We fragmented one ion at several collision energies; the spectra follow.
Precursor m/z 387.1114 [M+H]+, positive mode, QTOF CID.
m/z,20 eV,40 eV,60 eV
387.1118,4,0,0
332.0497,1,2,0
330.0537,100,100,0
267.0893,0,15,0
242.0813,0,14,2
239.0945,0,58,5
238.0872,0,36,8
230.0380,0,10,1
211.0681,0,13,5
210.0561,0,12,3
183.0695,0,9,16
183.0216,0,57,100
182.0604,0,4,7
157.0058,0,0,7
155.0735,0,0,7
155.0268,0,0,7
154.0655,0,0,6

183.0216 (C9H8ClO2+) becomes the base peak at high energy, while 330.0537 (C17H13ClNO4+) holds that role at low energy.
{"fragments": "330.0537 C17H13ClNO4+; 238.0872 C15H12NO2+; 183.0216 C9H8ClO2+", "formula": "C20H19ClN2O4", "smiles": "O=C(Cc1cc(Cl)c2c(c1)OCCO2)Nc1cccc(C(=O)NC2CC2)c1"}
